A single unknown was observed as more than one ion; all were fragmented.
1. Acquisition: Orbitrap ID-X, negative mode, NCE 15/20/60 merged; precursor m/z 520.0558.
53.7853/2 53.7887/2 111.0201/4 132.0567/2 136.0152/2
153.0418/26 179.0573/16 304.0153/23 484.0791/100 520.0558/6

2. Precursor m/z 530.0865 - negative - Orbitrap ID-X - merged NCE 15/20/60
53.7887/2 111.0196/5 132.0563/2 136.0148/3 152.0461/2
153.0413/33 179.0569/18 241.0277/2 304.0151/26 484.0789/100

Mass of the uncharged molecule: 485.0864 from 520.0558 as [M+Cl]-; 485.0883 from 530.0865 as [M+HCOO]-.
{"formula": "C20H17Cl2N9O2", "fragments": "from the [M+HCOO]- precursor, 484.0789 C20H16Cl2N9O2-", "class": "Diazines / Pyrimidines and pyrimidine derivatives", "smiles": "Nc1nc(NCCNc2ncc(-n3ccnc3)c(-c3ccc(Cl)cc3Cl)n2)ccc1[N+](=O)[O-]"}
